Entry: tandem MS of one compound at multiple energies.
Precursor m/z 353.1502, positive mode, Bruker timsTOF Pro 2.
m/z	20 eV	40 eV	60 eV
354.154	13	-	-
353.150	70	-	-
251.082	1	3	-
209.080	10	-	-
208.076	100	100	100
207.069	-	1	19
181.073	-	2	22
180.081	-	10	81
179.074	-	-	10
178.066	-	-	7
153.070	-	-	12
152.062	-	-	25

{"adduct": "[M+H]+", "fragments": "208.076 C14H10NO+, 207.069 C14H9NO+, 180.081 C13H10N+, 179.074 C13H9N+", "formula": "C20H20N2O4", "smiles": "O=C(CC1OCCCO1)NC(c1cccnc1)c1cc2ccccc2o1"}
